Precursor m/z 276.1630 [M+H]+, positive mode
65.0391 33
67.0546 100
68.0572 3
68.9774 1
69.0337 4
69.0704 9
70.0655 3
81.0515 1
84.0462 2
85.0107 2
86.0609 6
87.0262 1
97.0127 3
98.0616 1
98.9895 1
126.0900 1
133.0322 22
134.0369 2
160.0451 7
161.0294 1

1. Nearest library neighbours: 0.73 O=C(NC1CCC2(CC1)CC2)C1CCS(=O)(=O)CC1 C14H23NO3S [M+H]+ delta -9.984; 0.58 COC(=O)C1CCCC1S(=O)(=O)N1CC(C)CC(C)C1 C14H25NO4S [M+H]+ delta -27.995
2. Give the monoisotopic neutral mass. 275.1555
3. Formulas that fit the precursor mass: C13H25NO3S (+0.8 ppm), C14H18FN5 (+4.0 ppm), C8H20F3N5O2 (-4.3 ppm), C13H22FNO4 (+8.9 ppm); 7 CHNOPSFCl formulas within 10 ppm
4. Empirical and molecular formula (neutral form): C13H25NO3S
5. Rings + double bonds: 2
6. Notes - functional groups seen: amide, sulfone
7. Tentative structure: CC(C)CN(C(=O)C1CCS(=O)(=O)CC1)C(C)C
8. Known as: N-(2-methylpropyl)-1,1-dioxo-N-(propan-2-yl)-1lambda6-thiane-4-carboxamide
9. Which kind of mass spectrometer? Bruker timsTOF Pro 2
10. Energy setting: 60 eV
11. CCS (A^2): 162.0
